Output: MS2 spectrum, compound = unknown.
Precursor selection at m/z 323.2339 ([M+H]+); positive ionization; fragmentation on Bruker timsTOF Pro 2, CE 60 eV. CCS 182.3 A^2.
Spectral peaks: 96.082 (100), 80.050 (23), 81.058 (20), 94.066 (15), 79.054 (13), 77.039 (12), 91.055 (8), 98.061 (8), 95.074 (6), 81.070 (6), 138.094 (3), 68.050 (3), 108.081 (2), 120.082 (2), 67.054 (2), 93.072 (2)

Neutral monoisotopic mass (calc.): 322.2256. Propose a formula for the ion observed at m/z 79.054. C6H7+. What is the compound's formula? C18H30N2O3. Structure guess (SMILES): Cc1noc(C)c1C(C)(C)NC(=O)C(O)C1CCCCCCC1.
